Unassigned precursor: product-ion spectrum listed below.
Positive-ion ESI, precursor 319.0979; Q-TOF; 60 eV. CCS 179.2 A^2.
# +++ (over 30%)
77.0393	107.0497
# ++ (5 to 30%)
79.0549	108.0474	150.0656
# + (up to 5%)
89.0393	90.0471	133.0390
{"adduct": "[M+H]+", "precursor_ion": "C13H15N6O2S+", "fragments": "79.0549 C6H7+; 77.0393 C6H5+", "diagnostic_ions": "77.0393 = phenyl", "formula": "C13H14N6O2S", "name": "N6-[(4-methanesulfonylphenyl)methyl]-7H-purine-2,6-diamine", "smiles": "CS(=O)(=O)c1ccc(CNc2nc(N)nc3nc[nH]c23)cc1"}
